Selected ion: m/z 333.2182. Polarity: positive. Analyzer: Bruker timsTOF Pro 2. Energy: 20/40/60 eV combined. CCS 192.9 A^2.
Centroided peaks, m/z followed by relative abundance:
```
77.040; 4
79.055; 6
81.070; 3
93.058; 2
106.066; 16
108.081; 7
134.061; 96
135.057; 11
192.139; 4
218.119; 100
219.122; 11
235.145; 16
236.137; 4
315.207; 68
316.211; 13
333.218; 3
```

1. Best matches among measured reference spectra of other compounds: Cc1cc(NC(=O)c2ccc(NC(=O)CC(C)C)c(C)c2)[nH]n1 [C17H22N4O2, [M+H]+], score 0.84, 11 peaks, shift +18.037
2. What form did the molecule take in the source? [M+H]+
3. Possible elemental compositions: C16H29FN2O4 (-0.6 ppm), C12H28N8OS (+0.7 ppm), C19H28N2O3 (+2.8 ppm), C14H28F4N2O2 (+6.7 ppm); 18 CHNOPSFCl formulas within 10 ppm
4. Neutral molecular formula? C19H28N2O3
5. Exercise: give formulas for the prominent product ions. 315.207 C19H27N2O2+, 218.119 C13H16NO2+, 134.061 C8H8NO+
6. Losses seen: H2O (water) to 315.207
7. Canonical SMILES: Cc1cc(C(=O)NCCC2(O)CCC2)ccc1NC(=O)CC(C)C
8. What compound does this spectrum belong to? N-[2-(1-hydroxycyclobutyl)ethyl]-3-methyl-4-(3-methylbutanamido)benzamide
